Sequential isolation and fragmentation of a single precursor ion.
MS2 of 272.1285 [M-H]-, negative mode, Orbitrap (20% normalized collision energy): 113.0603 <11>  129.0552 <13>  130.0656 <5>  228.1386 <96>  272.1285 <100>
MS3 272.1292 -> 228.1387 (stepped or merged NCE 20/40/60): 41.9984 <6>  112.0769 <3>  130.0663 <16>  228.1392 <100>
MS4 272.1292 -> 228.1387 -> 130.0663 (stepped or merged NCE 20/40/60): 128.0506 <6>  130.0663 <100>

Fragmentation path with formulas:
C16H18NO3- -(CO2)-> C15H18NO- -(C6H10O)-> C9H8N-
formula	C16H19NO3
smiles	CCC1(C(=O)N2CCc3c(cccc3C(=O)O)C2)CC1
